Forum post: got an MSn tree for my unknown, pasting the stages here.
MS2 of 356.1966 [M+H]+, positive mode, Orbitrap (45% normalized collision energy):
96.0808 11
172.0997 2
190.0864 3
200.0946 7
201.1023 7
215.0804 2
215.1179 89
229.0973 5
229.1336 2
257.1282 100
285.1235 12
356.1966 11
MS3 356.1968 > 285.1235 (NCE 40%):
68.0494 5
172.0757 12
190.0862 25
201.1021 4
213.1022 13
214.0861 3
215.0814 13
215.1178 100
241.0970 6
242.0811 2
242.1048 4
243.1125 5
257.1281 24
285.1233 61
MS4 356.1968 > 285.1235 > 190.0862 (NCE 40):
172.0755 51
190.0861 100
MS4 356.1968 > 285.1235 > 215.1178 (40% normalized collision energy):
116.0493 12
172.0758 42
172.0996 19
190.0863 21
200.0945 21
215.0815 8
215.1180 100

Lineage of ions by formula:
C20H26N3O3+ -(C4H9N)-> C16H17N2O3+ -(C3H2O2)-> C13H15N2O+
Formula: C20H25N3O3. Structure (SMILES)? COc1ccc2c(C)cc(N3CCOC(C(=O)N4CCCC4)C3)nc2c1.
